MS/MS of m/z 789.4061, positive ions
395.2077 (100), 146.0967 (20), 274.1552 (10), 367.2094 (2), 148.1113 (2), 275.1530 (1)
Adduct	[2M+H]+
Formula	C22H26N4O3
Fragments	395.2077 C22H27N4O3+, 274.1552 C15H20N3O2+, 146.0967 C10H12N+
Rdbe	12
Groups	amide; lactam; tertiary amine; benzene ring; pyridine; piperazine
Smiles	Cn1ccc(C(=O)N2CCN(C3CCCN(c4ccccc4)C3=O)CC2)cc1=O
Instrument	Bruker timsTOF Pro 2
Collision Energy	20/40/60 eV combined
Ccs	270.1
